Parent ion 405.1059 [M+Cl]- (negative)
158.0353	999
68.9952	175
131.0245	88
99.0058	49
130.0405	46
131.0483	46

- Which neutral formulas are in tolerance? C15H17F3N6O2 (0.0 ppm), C10H23N6O7P (-0.2 ppm), C17H20F6O2 (-0.7 ppm), C19H27ClO3S (-1.2 ppm); 51 CHNOPSFCl formulas within 5 ppm
- What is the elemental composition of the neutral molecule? C15H17F3N6O2
- Ion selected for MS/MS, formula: C15H17ClF3N6O2-
- Major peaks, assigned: 131.0245 C7H3N2O-, 130.0405 C7H4N3-, 99.0058 C2H2F3O-, 68.9952 CF3-
- The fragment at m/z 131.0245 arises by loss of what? C8H14ClF3N4O
- Key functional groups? urea, benzene ring, piperidine, trifluoromethyl
- Proposed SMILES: O=C(Nc1ccc(-n2cnnn2)cc1)N1CCCC(OCC(F)(F)F)C1
- Instrument: Orbitrap ID-X
- Collision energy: 60% (normalized)
